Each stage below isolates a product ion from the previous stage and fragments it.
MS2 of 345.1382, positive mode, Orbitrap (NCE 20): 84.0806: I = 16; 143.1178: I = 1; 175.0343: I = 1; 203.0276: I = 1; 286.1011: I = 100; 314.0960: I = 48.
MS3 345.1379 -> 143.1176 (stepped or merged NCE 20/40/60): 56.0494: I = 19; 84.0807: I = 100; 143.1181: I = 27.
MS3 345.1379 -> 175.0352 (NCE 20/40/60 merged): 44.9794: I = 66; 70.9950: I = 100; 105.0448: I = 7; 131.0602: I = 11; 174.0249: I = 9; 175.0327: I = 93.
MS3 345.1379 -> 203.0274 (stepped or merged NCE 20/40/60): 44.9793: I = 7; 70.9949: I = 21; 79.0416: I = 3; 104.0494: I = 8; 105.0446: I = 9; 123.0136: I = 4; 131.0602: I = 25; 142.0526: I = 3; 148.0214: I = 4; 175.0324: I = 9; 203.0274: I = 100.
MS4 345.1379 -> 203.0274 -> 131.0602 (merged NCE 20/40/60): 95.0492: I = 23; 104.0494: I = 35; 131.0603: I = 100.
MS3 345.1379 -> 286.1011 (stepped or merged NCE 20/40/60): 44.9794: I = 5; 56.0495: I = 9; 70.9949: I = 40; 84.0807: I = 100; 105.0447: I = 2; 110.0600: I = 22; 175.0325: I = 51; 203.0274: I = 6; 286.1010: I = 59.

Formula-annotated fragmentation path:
C17H21N4O2S+ -(C10H6N2OS)-> C7H15N2O+
C17H21N4O2S+ -(C7H14N2O)-> C10H7N2OS+ -(C2OS)-> C8H7N2+
C17H21N4O2S+ -(C2H5NO)-> C15H16N3OS+
Adduct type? [M+H]+. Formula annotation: C17H20N4O2S. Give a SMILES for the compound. CNC(=O)C1CCCCN1C(=O)Cc1csc(-c2cccnc2)n1.
